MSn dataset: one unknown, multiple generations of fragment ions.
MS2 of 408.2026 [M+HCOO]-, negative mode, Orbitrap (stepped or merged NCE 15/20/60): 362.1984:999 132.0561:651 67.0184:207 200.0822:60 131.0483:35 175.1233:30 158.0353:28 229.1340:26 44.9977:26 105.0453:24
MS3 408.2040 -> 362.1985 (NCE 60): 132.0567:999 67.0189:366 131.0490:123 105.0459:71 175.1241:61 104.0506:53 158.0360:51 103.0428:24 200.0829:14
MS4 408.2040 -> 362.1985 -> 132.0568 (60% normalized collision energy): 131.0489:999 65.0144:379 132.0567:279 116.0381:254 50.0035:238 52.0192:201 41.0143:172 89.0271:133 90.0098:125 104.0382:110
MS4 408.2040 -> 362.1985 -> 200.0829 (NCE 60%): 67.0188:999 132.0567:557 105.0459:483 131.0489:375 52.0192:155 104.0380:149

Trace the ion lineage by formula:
C22H26N5O3- -(CH2O2)-> C21H24N5O- -(C14H18N2O)-> C7H6N3-
C22H26N5O3- -(CH2O2)-> C21H24N5O- -(C10H14N2)-> C11H10N3O-
Question: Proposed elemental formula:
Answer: C21H25N5O
Question: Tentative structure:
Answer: O=C(Nc1ccc2[nH]ncc2c1)C1CCn2c(cnc2C2CCCCC2)C1
